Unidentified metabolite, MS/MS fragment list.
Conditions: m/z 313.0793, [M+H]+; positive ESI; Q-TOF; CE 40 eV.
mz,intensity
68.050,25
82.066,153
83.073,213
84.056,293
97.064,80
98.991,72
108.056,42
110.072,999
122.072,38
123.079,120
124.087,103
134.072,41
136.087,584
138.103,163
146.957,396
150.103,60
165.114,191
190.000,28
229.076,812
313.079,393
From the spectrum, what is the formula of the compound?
C12H16N4O2S2
SMILES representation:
n1ncn(C)c1C1CCCN(S(=O)(=O)c2cccs2)C1
